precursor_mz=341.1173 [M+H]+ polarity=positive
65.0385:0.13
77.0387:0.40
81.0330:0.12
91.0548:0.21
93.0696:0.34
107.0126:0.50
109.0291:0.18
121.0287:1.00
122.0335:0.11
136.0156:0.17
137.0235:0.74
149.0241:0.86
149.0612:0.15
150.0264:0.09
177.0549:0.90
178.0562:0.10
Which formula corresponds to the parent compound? C15H20N2O5S. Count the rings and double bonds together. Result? 7. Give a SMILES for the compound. CS(=O)(=O)N1CCN(C(=O)c2ccc3c(c2)OCCCO3)CC1. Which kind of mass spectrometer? Bruker timsTOF Pro 2. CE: 60 eV. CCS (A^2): 177.0.
